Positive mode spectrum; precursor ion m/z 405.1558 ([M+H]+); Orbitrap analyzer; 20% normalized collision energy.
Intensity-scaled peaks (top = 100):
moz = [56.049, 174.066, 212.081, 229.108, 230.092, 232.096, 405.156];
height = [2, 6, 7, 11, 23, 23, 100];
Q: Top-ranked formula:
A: C22H20N4O4
Q: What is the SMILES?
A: O=C(CC1COc2ccccc2O1)N1CC(n2nc(-c3ccncc3)ccc2=O)C1
